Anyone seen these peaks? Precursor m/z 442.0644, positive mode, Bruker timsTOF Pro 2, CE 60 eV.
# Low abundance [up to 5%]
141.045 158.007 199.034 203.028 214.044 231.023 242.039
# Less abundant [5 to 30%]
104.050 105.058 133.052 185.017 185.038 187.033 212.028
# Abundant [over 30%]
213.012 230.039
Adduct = [M+H]+
Formula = C19H15N5O4S2
Smiles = NS(=O)(=O)c1cccc(NC(=O)Cn2cnc3c(-c4ccccc4)nsc3c2=O)c1
